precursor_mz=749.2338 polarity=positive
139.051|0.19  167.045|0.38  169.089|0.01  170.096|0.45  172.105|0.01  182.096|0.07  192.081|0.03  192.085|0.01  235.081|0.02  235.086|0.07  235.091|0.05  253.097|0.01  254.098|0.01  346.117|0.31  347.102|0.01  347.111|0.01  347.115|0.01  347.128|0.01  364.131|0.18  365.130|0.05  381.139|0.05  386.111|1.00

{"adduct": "[2M+Na]+", "neutral_mass": "363.1219", "formula": "C20H17N3O4", "fragments": "386.111 C20H17N3NaO4+, 346.117 C18H17N3NaO3+, 170.096 C12H12N+, 167.045 C7H7N2O3+, 139.051 C6H7N2O2+", "smiles": "O=C(CN1C(=O)C(=O)N(C2CC2)C1=O)Nc1ccccc1-c1ccccc1", "instrument": "Bruker timsTOF Pro 2", "collision_energy": "60 eV", "ccs": "256.9"}
